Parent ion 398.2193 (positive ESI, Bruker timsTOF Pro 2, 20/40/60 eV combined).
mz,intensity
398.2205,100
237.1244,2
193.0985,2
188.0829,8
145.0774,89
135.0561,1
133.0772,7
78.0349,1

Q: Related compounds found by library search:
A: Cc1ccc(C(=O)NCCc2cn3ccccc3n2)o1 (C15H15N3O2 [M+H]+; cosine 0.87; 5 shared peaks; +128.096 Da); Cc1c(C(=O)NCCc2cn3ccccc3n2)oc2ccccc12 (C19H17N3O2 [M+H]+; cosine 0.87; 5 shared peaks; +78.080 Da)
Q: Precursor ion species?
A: [M+H]+
Q: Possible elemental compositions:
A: C21H27N5O3 (+1.6 ppm), C16H28ClN9O (+3.7 ppm), C16H33F2N5S2 (-6.3 ppm), C18H28F5N3O (-8.1 ppm); 55 CHNOPSFCl formulas within 10 ppm
Q: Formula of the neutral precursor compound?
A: C21H27N5O3
Q: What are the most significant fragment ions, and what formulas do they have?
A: 188.0829 C10H10N3O+, 145.0774 C9H9N2+, 133.0772 C8H9N2+
Q: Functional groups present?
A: amide, methoxy, pyridine, imidazole, pyrazole
Q: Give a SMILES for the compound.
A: n1c2c(c(C(=O)NCc3c(C)nc4ccccn34)n1CCOC)CC(C)OC2C
